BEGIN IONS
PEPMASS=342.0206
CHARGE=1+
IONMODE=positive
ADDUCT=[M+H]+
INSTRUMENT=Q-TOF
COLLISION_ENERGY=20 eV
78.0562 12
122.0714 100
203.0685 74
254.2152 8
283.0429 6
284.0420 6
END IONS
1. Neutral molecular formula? C14H12ClNO5S
2. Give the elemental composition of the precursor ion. C14H13ClNO5S+
3. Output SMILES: CS(=O)Cc1cc(NC(=O)c2cc(C(=O)O)co2)ccc1Cl
